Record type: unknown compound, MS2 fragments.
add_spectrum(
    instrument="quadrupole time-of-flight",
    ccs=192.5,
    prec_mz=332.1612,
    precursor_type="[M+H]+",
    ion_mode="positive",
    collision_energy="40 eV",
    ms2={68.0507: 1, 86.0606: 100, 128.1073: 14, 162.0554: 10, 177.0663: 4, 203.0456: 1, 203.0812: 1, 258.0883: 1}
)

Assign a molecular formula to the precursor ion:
C17H22N3O4+
For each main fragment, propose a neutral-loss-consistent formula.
177.0663 C9H9N2O2+, 128.1073 C7H14NO+, 86.0606 C4H8NO+
Looking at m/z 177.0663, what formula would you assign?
C9H9N2O2+
Formula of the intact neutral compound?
C17H21N3O4
rdbe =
9
Candidate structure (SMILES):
COC(=O)c1ccc(-c2noc(C3CN(C(C)C)CCO3)n2)cc1
